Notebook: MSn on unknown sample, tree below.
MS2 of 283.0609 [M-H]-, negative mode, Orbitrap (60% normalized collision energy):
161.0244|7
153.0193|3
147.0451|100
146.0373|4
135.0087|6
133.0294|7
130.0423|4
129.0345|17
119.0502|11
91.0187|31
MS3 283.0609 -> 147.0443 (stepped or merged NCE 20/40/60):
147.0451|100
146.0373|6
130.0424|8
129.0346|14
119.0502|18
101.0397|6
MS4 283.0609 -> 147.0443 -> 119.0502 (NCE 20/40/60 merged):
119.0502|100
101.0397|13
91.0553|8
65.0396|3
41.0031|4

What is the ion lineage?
C16H11O5- -(C7H4O3)-> C9H7O2- -(CO)-> C8H7O-
{"formula": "C16H12O5", "np_class": "Shikimates and Phenylpropanoids > Flavonoids > Aurones", "name": "Sappanone a", "smiles": "O=C1C(=Cc2ccc(O)c(O)c2)COc2cc(O)ccc21", "main_family": "Fabaceae"}
